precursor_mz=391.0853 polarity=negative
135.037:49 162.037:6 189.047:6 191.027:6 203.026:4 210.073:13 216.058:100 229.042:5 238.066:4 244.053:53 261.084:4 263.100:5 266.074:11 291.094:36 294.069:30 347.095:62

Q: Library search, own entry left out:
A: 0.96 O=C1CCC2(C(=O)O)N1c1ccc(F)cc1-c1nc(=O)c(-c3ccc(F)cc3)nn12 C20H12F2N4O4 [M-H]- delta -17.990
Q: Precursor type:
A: [M-H]-
Q: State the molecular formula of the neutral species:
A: C20H13FN4O4
Q: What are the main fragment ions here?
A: 347.095 C19H12FN4O2-, 294.069 C16H9FN3O2-, 266.074 C15H9FN3O-
Q: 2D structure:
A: O=C1CCC2(C(=O)O)N1c1ccc(F)cc1-c1nc(=O)c(-c3ccccc3)nn12
Q: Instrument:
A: Bruker timsTOF Pro 2
Q: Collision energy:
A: 20/40/60 eV combined
Q: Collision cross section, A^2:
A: 253.8
